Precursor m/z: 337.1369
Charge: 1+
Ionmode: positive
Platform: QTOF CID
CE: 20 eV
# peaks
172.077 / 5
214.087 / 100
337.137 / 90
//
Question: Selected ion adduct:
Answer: [M+H]+
Question: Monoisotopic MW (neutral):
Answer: 336.1285
Question: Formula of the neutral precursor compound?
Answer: C17H18F2N2O3
Question: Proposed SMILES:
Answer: Cc1nc(CCC(=O)N2CC(O)(C(F)F)C2)oc1-c1ccccc1
